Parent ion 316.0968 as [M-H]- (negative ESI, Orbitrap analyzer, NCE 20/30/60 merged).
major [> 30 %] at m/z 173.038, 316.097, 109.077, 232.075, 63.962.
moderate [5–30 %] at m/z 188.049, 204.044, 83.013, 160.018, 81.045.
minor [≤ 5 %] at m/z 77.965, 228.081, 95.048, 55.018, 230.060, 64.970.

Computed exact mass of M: 317.1045
Elemental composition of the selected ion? C12H18N3O5S-
What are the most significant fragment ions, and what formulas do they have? 232.075 C8H14N3O3S-, 204.044 C6H10N3O3S-, 188.049 C6H10N3O2S-, 173.038 C6H9N2O2S-, 160.018 C4H6N3O2S-, 109.077 C6H9N2-, 83.013 C4H3O2-, 63.962 O2S-
What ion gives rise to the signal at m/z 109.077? C6H9N2-
What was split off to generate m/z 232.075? C4H4O2
Composition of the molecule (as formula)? C12H19N3O5S
What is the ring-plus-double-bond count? 5
Functional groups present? carboxylic acid, sulfonamide, morpholine, imidazole
Translate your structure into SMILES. CCn1cc(S(=O)(=O)N2CCOC(CC(=O)O)C2)nc1C
